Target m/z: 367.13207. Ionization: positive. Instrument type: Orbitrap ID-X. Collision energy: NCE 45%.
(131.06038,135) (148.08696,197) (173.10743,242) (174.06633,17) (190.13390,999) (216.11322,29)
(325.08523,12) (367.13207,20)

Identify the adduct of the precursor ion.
[M+H]+
Candidate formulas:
C20H19ClN4O (+0.1 ppm), C11H25Cl2FN4O4 (+3.0 ppm), C18H18N6OS (-4.1 ppm), C23H17F3O (+4.5 ppm); 62 CHNOPSFCl formulas within 5 ppm
What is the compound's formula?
C20H19ClN4O
Peak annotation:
190.13390 C11H16N3+, 173.10743 C11H13N2+, 148.08696 C8H10N3+
Please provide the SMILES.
c1cc2c(cc1CNC(=O)c1cc3cc(Cl)ccc3[nH]1)ncn2CCC
Putative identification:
5-CHLORO-N-[(1-PROPYL-1H-1,3-BENZODIAZOL-5-YL)METHYL]-1H-INDOLE-2-CARBOXAMIDE
